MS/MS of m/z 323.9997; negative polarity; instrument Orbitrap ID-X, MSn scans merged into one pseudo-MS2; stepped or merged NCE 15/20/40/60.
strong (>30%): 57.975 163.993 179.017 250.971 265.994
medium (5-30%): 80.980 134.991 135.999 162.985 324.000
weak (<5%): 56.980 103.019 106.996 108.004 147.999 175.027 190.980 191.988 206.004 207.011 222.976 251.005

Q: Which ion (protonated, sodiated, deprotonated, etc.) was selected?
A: [M-H]-
Q: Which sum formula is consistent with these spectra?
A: C13H11NO5S2
Q: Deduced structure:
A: COc1cc(C=C2SC(=S)NC2=O)ccc1OCC(=O)O
Q: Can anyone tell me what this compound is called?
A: IMR-1A
